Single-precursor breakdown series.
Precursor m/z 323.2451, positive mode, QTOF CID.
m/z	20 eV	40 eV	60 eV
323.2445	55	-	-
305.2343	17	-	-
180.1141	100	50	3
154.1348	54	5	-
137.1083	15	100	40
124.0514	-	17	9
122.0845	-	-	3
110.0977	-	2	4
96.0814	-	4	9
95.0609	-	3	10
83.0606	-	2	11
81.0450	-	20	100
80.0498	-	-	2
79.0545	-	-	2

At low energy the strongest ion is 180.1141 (C9H14N3O+), but at high energy 81.0450 (C4H5N2+) outgrows it.
1. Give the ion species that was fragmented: [M+H]+
2. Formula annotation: C17H30N4O2
3. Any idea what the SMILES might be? CC(C)Cn1ccnc1CNC(=O)NCC1(O)CCCCCC1
